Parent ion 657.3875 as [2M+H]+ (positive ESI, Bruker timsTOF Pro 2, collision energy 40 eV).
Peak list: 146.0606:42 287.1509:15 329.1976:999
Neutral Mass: 328.1899
Formula: C18H24N4O2
Fragments: 329.1976 C18H25N4O2+; 146.0606 C9H8NO+
Smiles: COc1ccc(C#N)cc1CN1CCC2C(C1)NC(=O)N2C(C)C
